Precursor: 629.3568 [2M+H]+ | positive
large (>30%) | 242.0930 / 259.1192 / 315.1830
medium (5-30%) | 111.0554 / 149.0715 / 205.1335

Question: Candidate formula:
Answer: C17H22N4O2
Question: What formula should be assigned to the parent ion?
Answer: C34H45N8O4+
Question: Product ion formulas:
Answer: 315.1830 C17H23N4O2+, 259.1192 C13H15N4O2+, 242.0930 C13H12N3O2+
Question: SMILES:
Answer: CC(C)(C)NC(=O)c1ccc(NCc2nnc(C3CC3)o2)cc1
Question: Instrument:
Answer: Bruker timsTOF Pro 2
Question: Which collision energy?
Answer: 40 eV
Question: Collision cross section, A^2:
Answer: 250.1
